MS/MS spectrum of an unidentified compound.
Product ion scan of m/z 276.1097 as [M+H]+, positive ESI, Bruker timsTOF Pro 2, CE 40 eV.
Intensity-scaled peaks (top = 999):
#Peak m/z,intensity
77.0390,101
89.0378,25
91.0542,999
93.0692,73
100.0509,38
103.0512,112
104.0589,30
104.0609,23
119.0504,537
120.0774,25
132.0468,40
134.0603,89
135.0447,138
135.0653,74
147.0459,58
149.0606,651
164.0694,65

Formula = C12H13N5O3
Smiles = O=C(Cn1cnnn1)NCCc1ccc2c(c1)OCO2
